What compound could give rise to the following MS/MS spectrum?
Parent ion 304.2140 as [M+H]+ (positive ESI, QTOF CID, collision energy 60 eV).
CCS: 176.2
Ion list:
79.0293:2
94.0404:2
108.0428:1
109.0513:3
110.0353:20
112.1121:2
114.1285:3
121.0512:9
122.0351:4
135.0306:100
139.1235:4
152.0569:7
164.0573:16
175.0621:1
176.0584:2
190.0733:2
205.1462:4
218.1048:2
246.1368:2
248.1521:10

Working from [M+H]+: M = 304.2140 - 1.0073 = 303.2067 Da.
Exam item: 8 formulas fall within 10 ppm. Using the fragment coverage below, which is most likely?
C16H25N5O +2.7 ppm, 100%
C14H30N3O2P -2.8 ppm, 15%
C16H33NS2 +4.2 ppm, 74%
C11H25F4N5 +7.0 ppm, 18%
C15H29NO5 +7.1 ppm, 23%
The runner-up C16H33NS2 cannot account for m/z 109.0513, which C16H25N5O explains as C4H5N4+.
Final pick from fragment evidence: C16H25N5O, at +2.7 ppm, RDBE 7.
Working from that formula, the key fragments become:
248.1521 C12H18N5O+, loss of butene (C4H8)
164.0573 C6H6N5O+, loss of C10H20
135.0306 C5H3N4O+, loss of C11H23N
114.1285 C7H16N+, loss of C9H10N4O
Bond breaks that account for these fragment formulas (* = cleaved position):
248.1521 *n1ncc2c(=O)[nH]c(N3CCCC(CC)C3)nc21
135.0306 *c1nc2c(cnn2*)c(=O)[nH]1
114.1285 *N1CCCC(CC)C1
Everything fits CCC1CCCN(c2nc3c(cnn3C(C)(C)C)c(=O)[nH]2)C1, a C16H25N5O molecule.
